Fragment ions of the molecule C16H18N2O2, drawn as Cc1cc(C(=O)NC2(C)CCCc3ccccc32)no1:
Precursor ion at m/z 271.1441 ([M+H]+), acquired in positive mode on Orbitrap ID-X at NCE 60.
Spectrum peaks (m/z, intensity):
strong (>30%): 91.0539 105.0696 117.0696 145.1009
medium (5-30%): 43.0177 103.0538 115.0539 116.0618 129.0696 130.0775 143.0854
weak (<5%): 67.0540 97.0644
